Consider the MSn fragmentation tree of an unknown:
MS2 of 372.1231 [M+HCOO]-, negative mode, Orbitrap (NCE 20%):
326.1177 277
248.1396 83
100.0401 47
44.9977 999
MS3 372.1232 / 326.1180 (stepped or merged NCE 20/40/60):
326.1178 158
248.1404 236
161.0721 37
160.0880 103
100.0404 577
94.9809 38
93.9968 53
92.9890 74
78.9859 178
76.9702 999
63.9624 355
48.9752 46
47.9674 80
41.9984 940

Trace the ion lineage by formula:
C15H22N3O6S-, minus CH2O2 gives C14H20N3O4S-
Formula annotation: C14H21N3O4S
Structure, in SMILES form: C1(C)(NC(=O)NCc2cccc(N(C)S(C)(=O)=O)c2)COC1
